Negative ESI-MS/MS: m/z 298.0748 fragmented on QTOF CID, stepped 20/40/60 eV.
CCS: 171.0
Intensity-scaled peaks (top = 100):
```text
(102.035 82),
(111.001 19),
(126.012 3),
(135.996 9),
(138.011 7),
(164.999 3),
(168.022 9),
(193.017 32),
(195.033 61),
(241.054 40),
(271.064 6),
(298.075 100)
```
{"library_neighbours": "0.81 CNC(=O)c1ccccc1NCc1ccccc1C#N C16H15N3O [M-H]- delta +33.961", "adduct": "[M-H]-", "neutral_mass": "299.0825", "formula": "C16H14ClN3O", "fragments": "271.064 C15H12ClN2O-; 241.054 C14H10ClN2-; 195.033 C9H8ClN2O-; 168.022 C8H7ClNO-; 138.011 C7H5ClN-; 135.996 C7H3ClN-; 111.001 C6H4Cl-; 102.035 C7H4N-", "smiles": "CNC(=O)c1cc(Cl)ccc1NCc1ccccc1C#N"}
